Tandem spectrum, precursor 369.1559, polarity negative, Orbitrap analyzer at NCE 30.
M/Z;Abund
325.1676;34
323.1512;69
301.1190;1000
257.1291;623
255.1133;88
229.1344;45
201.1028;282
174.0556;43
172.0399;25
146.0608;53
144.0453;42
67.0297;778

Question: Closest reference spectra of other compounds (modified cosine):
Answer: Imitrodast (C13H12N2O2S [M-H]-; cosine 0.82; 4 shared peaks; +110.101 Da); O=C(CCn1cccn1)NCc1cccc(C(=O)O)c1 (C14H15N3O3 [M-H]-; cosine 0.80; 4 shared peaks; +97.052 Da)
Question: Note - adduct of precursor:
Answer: [M-H]-
Question: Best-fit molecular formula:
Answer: C19H22N4O4
Question: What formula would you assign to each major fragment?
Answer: 301.1190 C16H17N2O4-; 257.1291 C15H17N2O2-; 67.0297 C3H3N2-
Question: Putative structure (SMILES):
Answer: O=C(CCn1ccnc1)Nc1cccc(C(=O)N2CCCCC2C(=O)O)c1
